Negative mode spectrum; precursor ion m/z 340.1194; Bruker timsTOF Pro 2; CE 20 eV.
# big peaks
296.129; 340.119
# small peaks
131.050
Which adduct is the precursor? [M-H]-. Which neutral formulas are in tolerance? C19H19NO5 (+1.0 ppm), C10H18F3N7OS (+6.2 ppm), C9H20ClF4N5O2 (+7.4 ppm), C13H24ClNO7 (+7.5 ppm), C23H19NS (+8.4 ppm); 61 CHNOPSFCl formulas within 10 ppm. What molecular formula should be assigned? C19H19NO5. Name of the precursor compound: 2-(2-{[1-(1,3-dioxaindan-5-yl)ethyl]carbamoyl}ethyl)benzoic acid. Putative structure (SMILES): c1(C(=O)O)ccccc1CCC(=O)NC(C)c1ccc2c(c1)OCO2.
